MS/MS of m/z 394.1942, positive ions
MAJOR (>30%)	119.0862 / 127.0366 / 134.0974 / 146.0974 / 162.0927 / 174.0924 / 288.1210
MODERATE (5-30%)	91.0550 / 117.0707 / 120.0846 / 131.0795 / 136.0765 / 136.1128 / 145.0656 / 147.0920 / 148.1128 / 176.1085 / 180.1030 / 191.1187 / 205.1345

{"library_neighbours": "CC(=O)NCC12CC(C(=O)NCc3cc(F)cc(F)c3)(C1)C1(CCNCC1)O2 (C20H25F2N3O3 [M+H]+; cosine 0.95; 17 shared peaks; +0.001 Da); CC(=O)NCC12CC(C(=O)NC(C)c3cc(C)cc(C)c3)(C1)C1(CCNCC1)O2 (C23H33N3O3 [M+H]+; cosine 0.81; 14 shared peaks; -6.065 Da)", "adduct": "[M+H]+", "formula": "C20H25F2N3O3", "rdbe": "9", "smiles": "CC(=O)NCC12CC(C(=O)NCc3cccc(F)c3F)(C1)C1(CCNCC1)O2", "instrument": "Bruker timsTOF Pro 2", "collision_energy": "40 eV", "ccs": "193.9"}
